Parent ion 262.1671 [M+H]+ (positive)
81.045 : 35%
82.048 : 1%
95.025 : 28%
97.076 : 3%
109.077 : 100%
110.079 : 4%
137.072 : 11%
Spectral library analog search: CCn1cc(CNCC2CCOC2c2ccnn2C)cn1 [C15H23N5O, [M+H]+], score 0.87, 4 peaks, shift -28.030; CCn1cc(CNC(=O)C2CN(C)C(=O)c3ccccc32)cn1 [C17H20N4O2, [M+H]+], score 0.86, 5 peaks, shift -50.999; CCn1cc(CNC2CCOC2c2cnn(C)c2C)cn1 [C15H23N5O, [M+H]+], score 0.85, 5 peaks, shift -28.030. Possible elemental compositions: C10H20FN5O2 (-1.1 ppm), C13H19N5O (+3.3 ppm), C8H19F4N5 (+8.3 ppm), C12H23NO5 (+8.4 ppm); 8 CHNOPSFCl formulas within 10 ppm. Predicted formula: C13H19N5O. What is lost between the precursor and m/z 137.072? C6H11N3. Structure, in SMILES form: CCn1ccnc1CNC(=O)c1ccn(C(C)C)n1. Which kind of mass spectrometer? Bruker timsTOF Pro 2. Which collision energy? 40 eV. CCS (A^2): 165.5.
